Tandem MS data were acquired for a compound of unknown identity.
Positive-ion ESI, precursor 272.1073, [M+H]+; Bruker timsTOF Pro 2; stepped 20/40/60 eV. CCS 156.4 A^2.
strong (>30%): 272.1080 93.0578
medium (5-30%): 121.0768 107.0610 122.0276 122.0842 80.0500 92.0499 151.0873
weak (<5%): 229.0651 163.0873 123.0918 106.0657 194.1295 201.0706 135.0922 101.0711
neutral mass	271.0991
formula	C11H17N3O3S
groups	amide; sulfonamide; pyridine
smiles	CN(Cc1ccncc1)C(=O)CN(C)S(C)(=O)=O
